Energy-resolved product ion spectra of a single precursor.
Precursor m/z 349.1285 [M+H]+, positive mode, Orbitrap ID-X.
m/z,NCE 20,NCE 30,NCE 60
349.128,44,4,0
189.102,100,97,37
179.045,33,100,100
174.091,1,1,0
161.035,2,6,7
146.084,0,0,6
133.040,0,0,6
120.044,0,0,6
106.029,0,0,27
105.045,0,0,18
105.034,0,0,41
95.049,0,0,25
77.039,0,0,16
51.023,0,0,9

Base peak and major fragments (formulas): 189.102 C11H13N2O+; 105.045 C6H5N2+; 105.034 C7H5O+; 77.039 C6H5+. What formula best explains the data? C19H16N4O3. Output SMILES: Cc1nc(-c2cccc(NC(=O)c3cc(-c4ccco4)[nH]n3)c2)oc1C.
